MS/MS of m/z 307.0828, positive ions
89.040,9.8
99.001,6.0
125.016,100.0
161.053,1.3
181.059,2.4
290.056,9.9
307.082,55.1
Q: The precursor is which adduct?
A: [M+H]+
Q: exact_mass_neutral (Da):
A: 306.0747
Q: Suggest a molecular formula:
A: C13H14ClF3N2O
Q: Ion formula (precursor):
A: C13H15ClF3N2O+
Q: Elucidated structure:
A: N1(Cc2cccc(Cl)c2)CC(C(N)=O)C(C(F)(F)F)C1
Q: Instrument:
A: Bruker timsTOF Pro 2
Q: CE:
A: stepped 20/40/60 eV
Q: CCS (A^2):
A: 163.5
